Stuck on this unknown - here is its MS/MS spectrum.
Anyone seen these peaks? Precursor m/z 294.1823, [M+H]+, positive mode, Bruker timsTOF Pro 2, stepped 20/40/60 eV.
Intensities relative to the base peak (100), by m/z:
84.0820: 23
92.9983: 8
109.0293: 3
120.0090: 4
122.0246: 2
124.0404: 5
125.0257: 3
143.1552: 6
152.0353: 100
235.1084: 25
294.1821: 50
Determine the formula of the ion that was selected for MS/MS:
C15H24N3O3+
Which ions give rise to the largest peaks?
235.1084 C12H15N2O3+; 152.0353 C7H6NO3+; 143.1552 C8H19N2+; 92.9983 C5HO2+; 84.0820 C5H10N+
MolecularFormula:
C15H23N3O3
Degrees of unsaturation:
6
Functional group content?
amide; methoxy; secondary amine; pyridine; piperidine
Elucidated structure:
COc1cc(=O)[nH]cc1C(=O)N1CCCC(NC(C)C)C1
Identified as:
4-methoxy-5-{3-[(propan-2-yl)amino]piperidine-1-carbonyl}-1,2-dihydropyridin-2-one
